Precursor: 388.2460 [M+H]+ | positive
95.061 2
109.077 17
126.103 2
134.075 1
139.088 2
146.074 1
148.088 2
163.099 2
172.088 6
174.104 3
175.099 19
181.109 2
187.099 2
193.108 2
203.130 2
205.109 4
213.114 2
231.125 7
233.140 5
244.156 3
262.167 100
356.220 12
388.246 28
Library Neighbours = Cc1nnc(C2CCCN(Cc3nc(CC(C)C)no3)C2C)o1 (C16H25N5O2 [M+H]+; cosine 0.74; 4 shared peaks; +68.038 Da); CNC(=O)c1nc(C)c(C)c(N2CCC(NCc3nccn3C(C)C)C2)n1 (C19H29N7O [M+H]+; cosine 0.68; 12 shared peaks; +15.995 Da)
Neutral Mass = 387.2383
Formula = C19H29N7O2
Fragments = 262.167 C13H20N5O+, 175.099 C9H11N4+, 109.077 C6H9N2+
Smiles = CNC(=O)c1nc(C)c(C)c(N2CCC(NCc3c(C)cnn3COC)C2)n1
Instrument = Bruker timsTOF Pro 2
Collision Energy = stepped 20/40/60 eV
Ccs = 192.1
